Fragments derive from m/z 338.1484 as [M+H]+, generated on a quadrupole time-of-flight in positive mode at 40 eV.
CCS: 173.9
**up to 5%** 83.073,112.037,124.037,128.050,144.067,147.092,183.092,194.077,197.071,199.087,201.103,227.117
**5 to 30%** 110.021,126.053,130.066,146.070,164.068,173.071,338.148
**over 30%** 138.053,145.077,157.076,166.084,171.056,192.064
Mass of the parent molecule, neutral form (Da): 337.1402. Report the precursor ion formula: C17H19F3N3O+. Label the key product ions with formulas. 192.064 C8H9F3NO+, 171.056 C10H7N2O+, 166.084 C7H11F3N+, 157.076 C10H9N2+, 145.077 C9H9N2+. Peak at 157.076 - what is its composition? C10H9N2+. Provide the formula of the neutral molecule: C17H18F3N3O. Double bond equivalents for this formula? 9. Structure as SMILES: O=C(Nc1cccc2ncccc12)C1CCCN(CC(F)(F)F)C1.
